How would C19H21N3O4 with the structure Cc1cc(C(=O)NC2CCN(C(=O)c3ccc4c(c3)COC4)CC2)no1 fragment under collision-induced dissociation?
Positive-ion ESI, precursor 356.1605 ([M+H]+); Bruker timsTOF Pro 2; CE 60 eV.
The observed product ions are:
[91.0553, 100%] C7H7+; [119.0499, 61%] C8H7O+; [147.0451, 15%] C9H7O2+
Ion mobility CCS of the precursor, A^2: 192.9
